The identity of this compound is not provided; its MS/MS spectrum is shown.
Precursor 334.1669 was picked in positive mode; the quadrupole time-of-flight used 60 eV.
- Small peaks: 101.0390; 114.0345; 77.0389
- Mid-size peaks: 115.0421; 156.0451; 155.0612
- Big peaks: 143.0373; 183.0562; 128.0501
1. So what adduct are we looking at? [M+H]+
2. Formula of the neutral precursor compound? C19H19N5O
3. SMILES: n1(C2CCCN(C(=O)c3cn(CC#N)c4ccccc34)C2)ccnc1
